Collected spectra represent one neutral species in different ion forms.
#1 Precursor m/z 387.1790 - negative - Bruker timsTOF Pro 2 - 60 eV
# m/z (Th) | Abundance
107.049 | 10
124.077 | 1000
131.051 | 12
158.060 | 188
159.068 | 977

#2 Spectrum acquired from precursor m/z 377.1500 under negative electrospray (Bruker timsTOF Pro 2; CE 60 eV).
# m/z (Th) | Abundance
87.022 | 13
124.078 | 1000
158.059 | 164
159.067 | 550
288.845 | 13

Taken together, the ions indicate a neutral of 342.1808 from 387.1790 as [M+HCOO]-; 342.1806 from 377.1500 as [M+Cl]-.
1. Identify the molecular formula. C17H22N6O2
2. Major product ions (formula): from the [M+HCOO]- precursor, 159.068 C8H7N4-, 124.077 C7H10NO-
3. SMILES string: CNC(=O)C1CCC(NC(=O)Nc2ccc(-n3cccn3)nc2)CC1
